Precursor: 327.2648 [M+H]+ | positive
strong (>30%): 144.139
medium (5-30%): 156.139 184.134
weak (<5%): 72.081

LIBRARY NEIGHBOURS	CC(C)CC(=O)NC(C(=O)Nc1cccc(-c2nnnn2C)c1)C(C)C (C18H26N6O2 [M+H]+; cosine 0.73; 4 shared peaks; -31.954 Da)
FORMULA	C18H34N2O3
GROUPS	amide; alcohol; piperidine
SMILES	CCC1(CO)CCN(C(=O)C(NC(=O)CC(C)C)C(C)C)CC1
INSTRUMENT	Bruker timsTOF Pro 2
COLLISION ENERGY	20 eV
CCS	182.9
